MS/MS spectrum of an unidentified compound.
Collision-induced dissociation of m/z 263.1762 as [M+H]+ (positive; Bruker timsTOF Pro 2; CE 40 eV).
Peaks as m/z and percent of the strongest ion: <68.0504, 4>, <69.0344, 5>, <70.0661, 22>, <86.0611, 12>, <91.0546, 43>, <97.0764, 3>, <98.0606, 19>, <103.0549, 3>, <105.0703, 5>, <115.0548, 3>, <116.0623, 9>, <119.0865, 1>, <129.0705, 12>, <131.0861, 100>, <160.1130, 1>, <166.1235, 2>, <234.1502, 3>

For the [M+H]+ case the neutral comes to 263.1762 - 1.0073 = 262.1689 Da.
Filtering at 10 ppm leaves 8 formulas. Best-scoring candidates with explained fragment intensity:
C12H23FN2O3 -1.3 ppm, 9%
C15H22N2O2 +3.0 ppm, 82%
C8H19FN8O +8.9 ppm, 60%
Discriminating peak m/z 234.1502: C15H22N2O2 explains as C14H20NO2+; C8H19FN8O has no candidate.
Given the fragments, C15H22N2O2 is the most plausible formula (+3.0 ppm; RDBE 6).
Interpreting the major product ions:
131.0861 C10H11+, loss of C5H12N2O2
129.0705 C10H9+, loss of C5H14N2O2
116.0623 C9H8+, loss of C6H15N2O2
105.0703 C8H9+, loss of C7H14N2O2
98.0606 C5H8NO+, loss of C10H15NO
91.0546 C7H7+, loss of C8H16N2O2; benzyl/tropylium
86.0611 C4H8NO+, loss of C11H15NO
70.0661 C4H8N+, loss of C11H15NO2; pyrrolinium (proline/pyrrolidine immonium)
69.0344 C4H5O+, loss of C11H18N2O
Output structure C(NC(=O)C1CCNC1)C(CCO)c1ccccc1, formula C15H22N2O2.
